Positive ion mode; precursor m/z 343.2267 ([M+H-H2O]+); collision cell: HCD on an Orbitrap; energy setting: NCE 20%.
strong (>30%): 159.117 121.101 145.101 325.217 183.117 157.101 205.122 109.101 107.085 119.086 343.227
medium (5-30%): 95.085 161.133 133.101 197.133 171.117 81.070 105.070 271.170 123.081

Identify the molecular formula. C22H32O4. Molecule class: Fatty Acyls / Eicosanoids. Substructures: carboxylic acid; alcohol; alkyne. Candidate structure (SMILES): CC#CCC(C)C(O)C=CC1C(O)CC2CC(=CCCCC(=O)O)CC21. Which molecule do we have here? Iloprost.
